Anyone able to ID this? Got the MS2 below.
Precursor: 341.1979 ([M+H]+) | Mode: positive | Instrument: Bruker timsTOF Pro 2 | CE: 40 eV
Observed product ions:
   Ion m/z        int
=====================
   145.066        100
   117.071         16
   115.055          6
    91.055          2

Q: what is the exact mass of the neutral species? 340.1899
Formula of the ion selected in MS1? C19H25N4O2+
Note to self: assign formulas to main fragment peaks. 145.066 C10H9O+; 117.071 C9H9+; 115.055 C9H7+
m/z 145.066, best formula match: C10H9O+
What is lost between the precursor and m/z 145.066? C9H16N4O
Which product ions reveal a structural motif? 91.055 = benzyl/tropylium
What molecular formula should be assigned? C19H24N4O2
Rings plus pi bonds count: 10
Key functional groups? amide; benzene ring; morpholine
Which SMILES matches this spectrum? CC(C)c1n[nH]c(C2CN(C(=O)c3ccc4c(c3)CCC4)CCO2)n1
Compound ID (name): 4-(2,3-dihydro-1H-indene-5-carbonyl)-2-[3-(propan-2-yl)-1H-1,2,4-triazol-5-yl]morpholine
